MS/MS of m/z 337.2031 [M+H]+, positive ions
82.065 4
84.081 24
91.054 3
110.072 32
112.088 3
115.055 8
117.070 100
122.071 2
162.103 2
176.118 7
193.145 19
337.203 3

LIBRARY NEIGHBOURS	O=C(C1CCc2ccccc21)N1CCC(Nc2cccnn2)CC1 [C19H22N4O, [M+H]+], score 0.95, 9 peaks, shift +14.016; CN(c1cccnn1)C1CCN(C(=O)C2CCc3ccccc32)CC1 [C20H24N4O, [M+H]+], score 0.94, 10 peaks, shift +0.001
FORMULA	C20H24N4O
FRAGMENTS	193.145 C10H17N4+; 117.070 C9H9+; 115.055 C9H7+; 110.072 C5H8N3+; 84.081 C5H10N+
DIAGNOSTIC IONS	91.054 = benzyl/tropylium, 84.081 = tetrahydropyridinium (piperidine type)
SMILES	Cc1ccc(NC2CCN(C(=O)C3CCc4ccccc43)CC2)nn1
INSTRUMENT	Bruker timsTOF Pro 2
COLLISION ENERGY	40 eV
CCS	172.7
